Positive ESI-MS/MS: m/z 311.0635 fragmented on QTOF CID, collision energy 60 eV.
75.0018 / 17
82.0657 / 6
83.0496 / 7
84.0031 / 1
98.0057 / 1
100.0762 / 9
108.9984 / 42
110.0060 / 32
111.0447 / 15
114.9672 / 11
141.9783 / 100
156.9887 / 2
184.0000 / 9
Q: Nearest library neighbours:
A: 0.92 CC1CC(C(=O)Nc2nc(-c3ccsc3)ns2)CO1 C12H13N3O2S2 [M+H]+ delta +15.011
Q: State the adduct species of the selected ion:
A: [M+H]+
Q: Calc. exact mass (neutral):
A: 310.0558
Q: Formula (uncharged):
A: C12H14N4O2S2
Q: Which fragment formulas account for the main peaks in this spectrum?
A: 184.0000 C6H6N3S2+; 111.0447 C6H7O2+; 100.0762 C5H10NO+
Q: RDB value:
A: 8
Q: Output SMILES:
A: NC(=O)CCCCC(=O)Nc1nc(-c2cccs2)ns1
